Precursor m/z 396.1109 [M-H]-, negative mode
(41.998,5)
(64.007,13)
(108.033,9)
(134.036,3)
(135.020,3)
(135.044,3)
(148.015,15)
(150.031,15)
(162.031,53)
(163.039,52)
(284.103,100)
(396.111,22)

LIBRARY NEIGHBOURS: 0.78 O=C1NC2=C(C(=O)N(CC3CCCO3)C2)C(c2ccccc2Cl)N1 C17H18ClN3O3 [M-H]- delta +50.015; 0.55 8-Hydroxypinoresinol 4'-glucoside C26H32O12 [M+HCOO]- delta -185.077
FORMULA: C21H20ClN3O3
SMILES: COc1ccc(CCN2CC3=C(C2=O)C(c2ccccc2Cl)NC(=O)N3)cc1
INSTRUMENT: Orbitrap ID-X, MSn scans merged into one pseudo-MS2
COLLISION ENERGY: merged NCE 20/30/40/60
